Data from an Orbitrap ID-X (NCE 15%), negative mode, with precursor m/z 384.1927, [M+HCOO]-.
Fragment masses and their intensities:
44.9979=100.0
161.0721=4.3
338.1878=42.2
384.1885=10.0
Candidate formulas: C20H25N3O2 (-0.5 ppm), C15H26ClN7 (+2.0 ppm), C13H22FN9O (+4.0 ppm); 13 CHNOPSFCl formulas within 5 ppm
From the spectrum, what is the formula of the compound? C20H25N3O2
Key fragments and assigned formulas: 338.1878 C20H24N3O2-; 161.0721 C9H9N2O-
What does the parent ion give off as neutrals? CH2O2 (formic acid from the adduct) to 338.1878
SMILES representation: O=C(Nc1ccc2c(c1)C(=O)NCC2)NC1CC2CC1C1CCCC21
